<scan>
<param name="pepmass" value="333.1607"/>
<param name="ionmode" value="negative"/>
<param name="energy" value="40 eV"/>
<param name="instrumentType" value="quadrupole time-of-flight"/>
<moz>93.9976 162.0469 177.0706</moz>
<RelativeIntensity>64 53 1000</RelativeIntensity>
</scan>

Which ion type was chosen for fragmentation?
[M-H]-
Monoisotopic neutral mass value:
334.1675
Possible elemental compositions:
C13H26N4O4S (+1.5 ppm), C8H21F3N8O3 (-2.7 ppm), C15H28Cl2N4 (-3.4 ppm), C14H19FN8O (+4.2 ppm), C10H25ClF2N6O2 (-4.7 ppm); 38 CHNOPSFCl formulas within 10 ppm
Predicted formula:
C13H26N4O4S
Give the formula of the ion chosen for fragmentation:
C13H25N4O4S-
Annotated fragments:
177.0706 C6H13N2O2S-; 162.0469 C5H10N2O2S-; 93.9976 CH4NO2S-
Molecular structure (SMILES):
CS(=O)(=O)NC1CCCN(C(=O)NCCN2CCOCC2)C1
Can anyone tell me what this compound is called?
3-methanesulfonamido-N-[2-(morpholin-4-yl)ethyl]piperidine-1-carboxamide
